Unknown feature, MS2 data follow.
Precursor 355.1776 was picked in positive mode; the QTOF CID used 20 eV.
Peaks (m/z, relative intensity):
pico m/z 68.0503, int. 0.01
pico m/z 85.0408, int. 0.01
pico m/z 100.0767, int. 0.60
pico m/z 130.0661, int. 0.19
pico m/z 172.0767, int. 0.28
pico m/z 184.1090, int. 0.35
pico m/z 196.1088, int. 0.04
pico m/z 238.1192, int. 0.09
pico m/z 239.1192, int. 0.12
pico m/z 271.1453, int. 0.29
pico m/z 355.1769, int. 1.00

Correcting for [M+H]+, the parent compound comes out at 355.1776 - 1.0073 = 354.1703 Da.
At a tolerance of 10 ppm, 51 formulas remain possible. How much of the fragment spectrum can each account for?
C19H22N4O3 +3.2 ppm, 100%
C14H23ClN8O +5.6 ppm, 100%
C13H23N8O2P +6.1 ppm, 100%
Fragment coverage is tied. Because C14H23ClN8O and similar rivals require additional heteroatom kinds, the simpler C19H22N4O3 is chosen (+3.2 ppm; RDBE 11).
Fragment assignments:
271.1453 C16H19N2O2+, loss of C3H4N2O
184.1090 C8H14N3O2+, loss of C11H9NO
172.0767 C11H10NO+, loss of C8H13N3O2
130.0661 C9H8N+, loss of C10H15N3O3
100.0767 C5H10NO+, loss of C14H13N3O2
Formula C19H22N4O3 - structure COC1CC(c2nnc(C)o2)N(C(=O)CCn2ccc3ccccc32)C1.
Exact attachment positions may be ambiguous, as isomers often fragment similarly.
